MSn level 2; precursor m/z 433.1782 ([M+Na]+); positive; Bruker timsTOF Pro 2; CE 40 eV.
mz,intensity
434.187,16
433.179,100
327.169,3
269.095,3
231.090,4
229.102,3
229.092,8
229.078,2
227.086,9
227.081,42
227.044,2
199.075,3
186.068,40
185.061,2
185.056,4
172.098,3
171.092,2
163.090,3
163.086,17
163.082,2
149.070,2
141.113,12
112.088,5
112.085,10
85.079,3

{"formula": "C20H30N2O5S", "fragments": "227.081 C13H11N2O2+; 186.068 C12H10O2+", "rdbe": "7", "smiles": "CCCS(=O)(=O)NC1CCN(C(=O)COc2cccc3c2OC(C)(C)C3)CC1"}
